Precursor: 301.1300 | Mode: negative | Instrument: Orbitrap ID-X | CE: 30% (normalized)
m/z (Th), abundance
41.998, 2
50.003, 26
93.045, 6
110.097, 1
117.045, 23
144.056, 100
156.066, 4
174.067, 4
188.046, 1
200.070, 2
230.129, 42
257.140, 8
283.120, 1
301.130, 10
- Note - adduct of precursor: [M-H]-
- Deduce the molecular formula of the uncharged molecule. C15H18N4O3
- Major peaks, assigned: 257.140 C14H17N4O-; 174.067 C9H8N3O-; 156.066 C7H10NO3-; 144.056 C8H6N3-; 50.003 C3N-
- Structure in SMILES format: CCC(C)C(NC(=O)c1cnn(-c2cccnc2)c1)C(=O)O
